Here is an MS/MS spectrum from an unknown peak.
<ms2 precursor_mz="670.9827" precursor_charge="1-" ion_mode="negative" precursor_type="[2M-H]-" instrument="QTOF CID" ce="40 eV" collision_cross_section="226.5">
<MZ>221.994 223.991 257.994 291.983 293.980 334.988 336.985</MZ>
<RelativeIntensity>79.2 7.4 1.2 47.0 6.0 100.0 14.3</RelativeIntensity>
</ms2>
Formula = C12H8ClF3N2O2S
Smiles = c1(CNC(=O)c2ccc(Cl)cc2C(F)(F)F)csc(=O)[nH]1
